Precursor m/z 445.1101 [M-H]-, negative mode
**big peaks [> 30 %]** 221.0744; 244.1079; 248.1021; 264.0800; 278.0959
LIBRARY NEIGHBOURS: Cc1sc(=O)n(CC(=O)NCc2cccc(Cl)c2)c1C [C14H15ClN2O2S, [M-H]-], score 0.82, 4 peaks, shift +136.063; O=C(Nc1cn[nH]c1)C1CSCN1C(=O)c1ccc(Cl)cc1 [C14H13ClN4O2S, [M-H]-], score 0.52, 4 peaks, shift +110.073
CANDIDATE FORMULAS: C21H23ClN4O3S (-1.3 ppm), C13H23N10O2PS2 (-2.4 ppm), C25H14F4N4 (+4.3 ppm); 157 CHNOPSFCl formulas within 5 ppm
FORMULA: C21H23ClN4O3S
SMILES: CCCc1cnc2c(c1SCC(=O)NCc1ccccc1Cl)c(=O)n(C)c(=O)n2C
INSTRUMENT: Orbitrap ID-X
COLLISION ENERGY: NCE 30%
